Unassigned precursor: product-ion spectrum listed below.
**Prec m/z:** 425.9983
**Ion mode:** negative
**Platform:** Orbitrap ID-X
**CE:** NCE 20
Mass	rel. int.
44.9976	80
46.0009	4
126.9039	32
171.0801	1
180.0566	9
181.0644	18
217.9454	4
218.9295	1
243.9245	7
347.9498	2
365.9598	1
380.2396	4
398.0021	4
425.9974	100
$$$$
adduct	[M-H]-
formula	C20H14INO2
smiles	O=C1c2ccccc2C(O)(c2ccccc2)N1c1ccc(I)cc1
name	3-hydroxy-2-(4-iodophenyl)-3-phenyl-1-isoindolinone
